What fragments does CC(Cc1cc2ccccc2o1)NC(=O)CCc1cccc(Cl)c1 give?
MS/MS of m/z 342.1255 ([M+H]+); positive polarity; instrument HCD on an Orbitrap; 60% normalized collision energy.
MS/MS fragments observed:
159.0804 257
139.0308 382
131.0854 999
131.0490 61
129.0697 73
103.0539 57
91.0539 278
44.0493 270
